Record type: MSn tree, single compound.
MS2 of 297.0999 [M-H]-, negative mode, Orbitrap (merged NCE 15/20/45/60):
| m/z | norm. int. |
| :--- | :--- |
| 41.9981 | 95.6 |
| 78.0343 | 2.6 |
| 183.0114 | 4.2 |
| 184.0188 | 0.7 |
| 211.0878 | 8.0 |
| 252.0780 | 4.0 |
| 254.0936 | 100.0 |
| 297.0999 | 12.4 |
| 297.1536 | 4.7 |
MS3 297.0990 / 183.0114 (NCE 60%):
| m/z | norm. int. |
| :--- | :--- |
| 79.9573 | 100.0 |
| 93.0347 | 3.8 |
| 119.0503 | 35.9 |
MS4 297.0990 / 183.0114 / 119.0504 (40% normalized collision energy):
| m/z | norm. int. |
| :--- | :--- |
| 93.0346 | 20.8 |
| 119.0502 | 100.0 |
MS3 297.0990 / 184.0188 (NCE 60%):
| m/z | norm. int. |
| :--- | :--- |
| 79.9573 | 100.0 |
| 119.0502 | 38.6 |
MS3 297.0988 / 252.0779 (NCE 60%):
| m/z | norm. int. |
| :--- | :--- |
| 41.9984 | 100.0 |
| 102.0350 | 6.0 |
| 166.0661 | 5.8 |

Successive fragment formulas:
C15H13N4O3-, minus CH3NO gives C14H10N3O2-
{"formula": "C15H14N4O3", "smiles": "NC(=O)c1cccc(C(=O)NC(C(N)=O)c2ccccc2)n1"}
